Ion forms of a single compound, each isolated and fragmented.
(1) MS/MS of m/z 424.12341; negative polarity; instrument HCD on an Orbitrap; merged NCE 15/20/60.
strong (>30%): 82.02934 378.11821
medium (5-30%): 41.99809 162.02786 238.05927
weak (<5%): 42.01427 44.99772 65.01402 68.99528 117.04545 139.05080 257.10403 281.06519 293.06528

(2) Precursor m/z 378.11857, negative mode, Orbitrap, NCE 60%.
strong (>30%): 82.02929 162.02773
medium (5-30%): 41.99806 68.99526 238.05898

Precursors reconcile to 379.1252 from 424.12341 as [M+HCOO]-; 379.1258 from 378.11857 as [M-H]-.
{"formula": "C17H16F3N5O2", "fragments": "from the [M+HCOO]- precursor, 378.11821 C17H15F3N5O2-, 238.05927 C11H7F3N3-, 162.02786 C5H3F3N3-, 82.02934 C4H4NO-, 41.99809 CNO-", "smiles": "C(=O)(NCC1CNC(=O)C1)c1cccc(Nc2nccc(C(F)(F)F)n2)c1", "name": "N-[(5-oxopyrrolidin-3-yl)methyl]-3-{[4-(trifluoromethyl)pyrimidin-2-yl]amino}benzamide"}
